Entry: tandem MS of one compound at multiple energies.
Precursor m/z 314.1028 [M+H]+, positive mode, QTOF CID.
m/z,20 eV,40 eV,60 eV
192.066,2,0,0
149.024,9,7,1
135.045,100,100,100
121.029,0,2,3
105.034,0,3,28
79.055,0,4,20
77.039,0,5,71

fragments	135.045 C8H7O2+; 105.034 C7H5O+; 79.055 C6H7+; 77.039 C6H5+
formula	C17H15NO5
smiles	CN(Cc1ccc2c(c1)OCO2)C(=O)c1cccc(C(=O)O)c1
